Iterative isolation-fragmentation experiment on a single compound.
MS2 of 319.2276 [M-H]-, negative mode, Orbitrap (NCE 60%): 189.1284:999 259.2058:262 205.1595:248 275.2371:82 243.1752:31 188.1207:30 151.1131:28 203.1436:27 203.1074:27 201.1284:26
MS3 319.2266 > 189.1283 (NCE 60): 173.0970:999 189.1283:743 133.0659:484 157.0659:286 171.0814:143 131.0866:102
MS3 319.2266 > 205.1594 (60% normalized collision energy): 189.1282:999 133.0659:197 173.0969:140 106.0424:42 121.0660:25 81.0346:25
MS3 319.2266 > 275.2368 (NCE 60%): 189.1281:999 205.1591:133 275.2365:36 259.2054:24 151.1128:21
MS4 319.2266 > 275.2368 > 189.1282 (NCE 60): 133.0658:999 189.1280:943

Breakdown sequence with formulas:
C20H31O3- -(C7H14O2)-> C13H17O-
C20H31O3- -(C6H10O2)-> C14H21O-
C20H31O3- -(CO2)-> C19H31O- -(C6H14)-> C13H17O-
- Suggest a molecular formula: C20H32O3
- Structure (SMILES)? CC1=CC(=O)C2C(C)(C)CCCC2(C)C1CCC(C)CC(=O)O
- Name: 6-Oxocativic acid
